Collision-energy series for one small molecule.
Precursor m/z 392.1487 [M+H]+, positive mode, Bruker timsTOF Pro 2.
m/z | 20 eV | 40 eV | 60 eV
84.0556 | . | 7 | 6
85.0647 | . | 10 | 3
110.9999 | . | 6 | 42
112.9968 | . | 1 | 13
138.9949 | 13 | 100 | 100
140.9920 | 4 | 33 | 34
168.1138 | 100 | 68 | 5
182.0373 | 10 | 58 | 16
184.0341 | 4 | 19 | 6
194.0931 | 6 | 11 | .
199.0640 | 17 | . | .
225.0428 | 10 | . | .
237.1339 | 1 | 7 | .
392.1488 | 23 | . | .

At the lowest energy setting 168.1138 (C8H14N3O+) is the base peak; at the highest, 138.9949 (C7H4ClO+) is.
Assign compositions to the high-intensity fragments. 199.0640 C9H12ClN2O+; 194.0931 C9H12N3O2+; 182.0373 C9H9ClNO+; 168.1138 C8H14N3O+; 138.9949 C7H4ClO+; 110.9999 C6H4Cl+; 85.0647 C5H9O+
Identify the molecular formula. C18H22ClN5O3
Identify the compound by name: 4-chloro-N-{2-[({1-[(oxolan-2-yl)methyl]-1H-pyrazol-4-yl}carbamoyl)amino]ethyl}benzamide
Report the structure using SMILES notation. O=C(NCCNC(=O)c1ccc(Cl)cc1)Nc1cnn(CC2CCCO2)c1
